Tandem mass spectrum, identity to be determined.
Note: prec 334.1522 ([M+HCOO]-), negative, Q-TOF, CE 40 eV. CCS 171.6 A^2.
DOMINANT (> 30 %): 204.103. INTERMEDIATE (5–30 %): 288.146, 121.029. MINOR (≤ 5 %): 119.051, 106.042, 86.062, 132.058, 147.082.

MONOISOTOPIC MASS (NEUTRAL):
289.1539
What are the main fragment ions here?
288.146 C14H18N5O2-; 204.103 C12H14NO2-; 121.029 C7H5O2-; 119.051 C8H7O-
Q: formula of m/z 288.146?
C14H18N5O2-
Molecular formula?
C14H19N5O2
Degree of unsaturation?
8
Groups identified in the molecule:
phenol; tertiary amine; benzene ring; morpholine
Can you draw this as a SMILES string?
CC(c1nnnn1C)N1CCOC(c2cccc(O)c2)C1
